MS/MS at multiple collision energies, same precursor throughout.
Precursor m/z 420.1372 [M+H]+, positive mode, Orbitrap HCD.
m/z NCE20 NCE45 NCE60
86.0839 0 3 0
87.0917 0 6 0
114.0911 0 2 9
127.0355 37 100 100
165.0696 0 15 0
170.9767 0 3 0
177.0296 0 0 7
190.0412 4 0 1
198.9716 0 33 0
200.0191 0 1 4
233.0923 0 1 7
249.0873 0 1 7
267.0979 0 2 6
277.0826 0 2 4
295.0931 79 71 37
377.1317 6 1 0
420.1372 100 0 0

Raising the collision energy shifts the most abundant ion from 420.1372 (C20H20F2N3O5+) to 127.0355 (C7H5F2+).
Formula	C20H19F2N3O5
Class	Pyridines and derivatives / Pyridinecarboxylic acids and derivatives
Smiles	CC1CCOC2Cn3cc(C(=O)NCc4ccc(F)cc4F)c(=O)c(O)c3C(=O)N12
Name	Dolutegravir
